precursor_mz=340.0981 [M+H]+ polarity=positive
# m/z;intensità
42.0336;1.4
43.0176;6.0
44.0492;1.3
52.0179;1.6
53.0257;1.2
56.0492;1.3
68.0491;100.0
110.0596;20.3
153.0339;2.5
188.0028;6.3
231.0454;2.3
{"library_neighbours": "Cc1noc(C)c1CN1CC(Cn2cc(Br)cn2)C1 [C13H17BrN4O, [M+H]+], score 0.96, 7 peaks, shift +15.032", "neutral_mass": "339.0905", "formula": "C16H19Cl2N3O", "fragments": "188.0028 C8H8Cl2N+, 110.0596 C6H8NO+, 68.0491 C4H6N+", "name": "1-(2,3-dichlorophenyl)-4-[(3,5-dimethyl-1,2-oxazol-4-yl)methyl]piperazine", "smiles": "Cc1noc(C)c1CN1CCN(c2cccc(Cl)c2Cl)CC1", "instrument": "Orbitrap ID-X", "collision_energy": "60% (normalized)"}
